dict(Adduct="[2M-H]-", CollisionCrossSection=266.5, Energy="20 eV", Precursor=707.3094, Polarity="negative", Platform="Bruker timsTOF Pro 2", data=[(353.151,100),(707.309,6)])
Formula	C20H22N2O4
Precursor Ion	C40H43N4O8-
